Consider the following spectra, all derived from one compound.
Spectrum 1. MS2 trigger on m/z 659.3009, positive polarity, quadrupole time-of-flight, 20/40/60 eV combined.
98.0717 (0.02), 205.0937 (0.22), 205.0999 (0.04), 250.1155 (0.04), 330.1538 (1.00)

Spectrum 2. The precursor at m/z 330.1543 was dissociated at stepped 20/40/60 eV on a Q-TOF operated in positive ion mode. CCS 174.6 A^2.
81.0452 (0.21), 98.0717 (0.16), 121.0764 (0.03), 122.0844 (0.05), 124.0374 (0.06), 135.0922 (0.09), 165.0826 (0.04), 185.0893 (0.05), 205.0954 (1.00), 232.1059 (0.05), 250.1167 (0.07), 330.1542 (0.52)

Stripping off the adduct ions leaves 329.1468 from 659.3009 as [2M+H]+; 329.1470 from 330.1543 as [M+H]+.
1. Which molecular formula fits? C14H18F3N5O
2. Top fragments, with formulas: from the [2M+H]+ precursor, 330.1538 C14H19F3N5O+
3. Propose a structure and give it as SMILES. Cc1nn(CC(F)(F)F)c(C)c1C(C)C(=O)NCc1ncc[nH]1
